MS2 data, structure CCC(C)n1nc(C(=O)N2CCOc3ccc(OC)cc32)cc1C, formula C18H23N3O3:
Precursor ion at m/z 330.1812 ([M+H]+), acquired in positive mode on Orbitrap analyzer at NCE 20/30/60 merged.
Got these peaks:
# minor (0-5%)
57.070	53.038
# intermediate (5-30%)
330.181
# dominant (30-100%)
183.113	165.102	127.050	109.039
